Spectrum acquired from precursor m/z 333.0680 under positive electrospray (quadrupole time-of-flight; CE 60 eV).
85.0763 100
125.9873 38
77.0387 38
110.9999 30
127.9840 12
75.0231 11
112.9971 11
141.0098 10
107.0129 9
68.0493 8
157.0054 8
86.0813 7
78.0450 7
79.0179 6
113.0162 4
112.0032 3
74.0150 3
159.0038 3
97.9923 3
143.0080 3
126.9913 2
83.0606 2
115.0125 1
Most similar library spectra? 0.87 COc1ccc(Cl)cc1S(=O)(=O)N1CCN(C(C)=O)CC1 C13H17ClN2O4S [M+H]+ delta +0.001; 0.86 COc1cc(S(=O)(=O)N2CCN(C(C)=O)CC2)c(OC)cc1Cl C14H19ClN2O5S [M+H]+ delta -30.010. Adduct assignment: [M+H]+. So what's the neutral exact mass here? 332.0598. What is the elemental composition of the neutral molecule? C13H17ClN2O4S. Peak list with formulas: 141.0098 C7H6ClO+, 110.9999 C6H4Cl+, 85.0763 C4H9N2+, 77.0387 C6H5+, 75.0231 C6H3+. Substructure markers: 77.0387 = phenyl. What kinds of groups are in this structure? amide, methoxy, sulfonamide, benzene ring, piperazine, aryl chloride. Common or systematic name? 1-[4-(4-chloro-3-methoxybenzenesulfonyl)piperazin-1-yl]ethan-1-one. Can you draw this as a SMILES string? COc1cc(S(=O)(=O)N2CCN(C(C)=O)CC2)ccc1Cl.
